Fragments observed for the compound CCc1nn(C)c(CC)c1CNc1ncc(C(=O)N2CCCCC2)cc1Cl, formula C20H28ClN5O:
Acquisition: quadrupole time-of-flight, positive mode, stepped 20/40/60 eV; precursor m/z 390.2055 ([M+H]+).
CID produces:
{"ions": [[390.206, 33, "C20H29ClN5O+"], [252.090, 4, "C12H15ClN3O+"], [155.001, 3, "C6H4ClN2O+"], [151.124, 100, "C9H15N2+"], [139.124, 36, "C8H15N2+"], [136.100, 4, "C8H12N2+"], [135.092, 3, "C8H11N2+"], [123.093, 13, "C7H11N2+"]]}
Collision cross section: 204.8
